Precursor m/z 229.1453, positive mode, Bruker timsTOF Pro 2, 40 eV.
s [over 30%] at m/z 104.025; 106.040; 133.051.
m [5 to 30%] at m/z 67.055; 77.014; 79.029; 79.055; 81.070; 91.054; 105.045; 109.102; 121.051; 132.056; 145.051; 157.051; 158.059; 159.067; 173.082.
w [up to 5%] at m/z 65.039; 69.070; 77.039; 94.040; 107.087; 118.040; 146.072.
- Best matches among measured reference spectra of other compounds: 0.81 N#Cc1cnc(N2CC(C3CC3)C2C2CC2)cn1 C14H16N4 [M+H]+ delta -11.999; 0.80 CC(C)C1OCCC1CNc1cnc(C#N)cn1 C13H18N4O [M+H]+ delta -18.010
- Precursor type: [M+H-H2O]+
- Composition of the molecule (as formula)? C13H18N4O
- Formula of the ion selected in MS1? C13H17N4+
- What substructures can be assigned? alcohol; nitrile
- Structural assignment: CC(C)C(O)C1(CNc2cnc(C#N)cn2)CC1
